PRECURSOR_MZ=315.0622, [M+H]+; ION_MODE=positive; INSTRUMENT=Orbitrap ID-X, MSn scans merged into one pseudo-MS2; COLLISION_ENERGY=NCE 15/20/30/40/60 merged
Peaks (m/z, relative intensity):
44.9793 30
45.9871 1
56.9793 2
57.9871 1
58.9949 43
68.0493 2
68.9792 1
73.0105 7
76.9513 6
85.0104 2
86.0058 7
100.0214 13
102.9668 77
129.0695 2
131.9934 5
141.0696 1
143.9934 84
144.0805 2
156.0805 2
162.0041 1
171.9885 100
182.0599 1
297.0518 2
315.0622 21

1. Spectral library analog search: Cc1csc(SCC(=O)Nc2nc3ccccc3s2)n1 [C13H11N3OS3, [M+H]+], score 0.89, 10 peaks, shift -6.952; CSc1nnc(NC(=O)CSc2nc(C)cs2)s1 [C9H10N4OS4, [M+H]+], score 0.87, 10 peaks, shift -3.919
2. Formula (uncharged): C16H14N2OS2
3. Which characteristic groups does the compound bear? amide, thioether, benzene ring, thiazole
4. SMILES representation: Cc1csc(SCC(=O)Nc2ccc3ccccc3c2)n1
